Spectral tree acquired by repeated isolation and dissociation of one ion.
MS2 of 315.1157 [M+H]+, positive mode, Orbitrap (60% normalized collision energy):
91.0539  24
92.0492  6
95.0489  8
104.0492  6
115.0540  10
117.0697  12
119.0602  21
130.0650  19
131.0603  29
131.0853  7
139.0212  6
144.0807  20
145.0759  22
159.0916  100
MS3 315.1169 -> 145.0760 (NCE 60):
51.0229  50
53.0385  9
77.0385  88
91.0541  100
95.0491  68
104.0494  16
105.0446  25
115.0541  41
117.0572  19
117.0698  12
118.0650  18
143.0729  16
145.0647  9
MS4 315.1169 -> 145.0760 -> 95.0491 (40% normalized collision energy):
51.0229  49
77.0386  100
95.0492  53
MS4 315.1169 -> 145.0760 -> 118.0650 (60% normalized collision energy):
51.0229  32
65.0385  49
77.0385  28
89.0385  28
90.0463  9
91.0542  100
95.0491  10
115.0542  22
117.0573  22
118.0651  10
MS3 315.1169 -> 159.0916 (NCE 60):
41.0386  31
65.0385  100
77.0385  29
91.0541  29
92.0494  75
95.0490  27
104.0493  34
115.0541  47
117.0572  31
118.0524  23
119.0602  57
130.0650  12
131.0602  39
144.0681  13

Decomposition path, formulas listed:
C17H19N2O2S+ -(C8H10O2S)-> C9H9N2+ -(CHN)-> C8H8N+
C17H19N2O2S+ -(C7H8O2S)-> C10H11N2+
formula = C17H18N2O2S
smiles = O=S(=O)(NN=C(c1ccccc1)C1CC1)c1ccc(C)cc1
